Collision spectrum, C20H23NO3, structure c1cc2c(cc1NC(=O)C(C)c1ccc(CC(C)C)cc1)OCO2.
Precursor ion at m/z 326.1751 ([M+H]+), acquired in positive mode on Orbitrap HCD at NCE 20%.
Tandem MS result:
Ion m/z	Rel. Int.	annotation
138.0547	19	C7H8NO2+
161.1323	14	C12H17+
326.1747	100	C20H24NO3+
